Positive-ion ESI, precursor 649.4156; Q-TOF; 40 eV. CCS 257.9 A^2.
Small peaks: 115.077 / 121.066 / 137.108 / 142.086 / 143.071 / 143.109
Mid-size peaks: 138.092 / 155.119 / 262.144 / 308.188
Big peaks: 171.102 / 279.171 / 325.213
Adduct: [2M+H]+
Formula: C17H28N2O4
Smiles: CCOC(=O)CC(C)(C)CC(=O)NC1CCC(=O)NC1C1CC1
